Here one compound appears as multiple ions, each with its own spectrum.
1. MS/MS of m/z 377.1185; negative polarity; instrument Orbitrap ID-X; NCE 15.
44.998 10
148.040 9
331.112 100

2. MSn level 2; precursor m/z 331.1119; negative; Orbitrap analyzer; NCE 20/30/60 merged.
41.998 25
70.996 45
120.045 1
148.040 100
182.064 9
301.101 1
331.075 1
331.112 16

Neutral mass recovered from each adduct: 332.1203 from 377.1185 as [M+HCOO]-; 332.1192 from 331.1119 as [M-H]-.
Candidate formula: C17H20N2O3S. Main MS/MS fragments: from the [M+HCOO]- precursor, 331.112 C17H19N2O3S-, 148.040 C8H6NO2-. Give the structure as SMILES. Cc1nc(C2CCCOC2)sc1C(=O)NCc1cccc(O)c1.
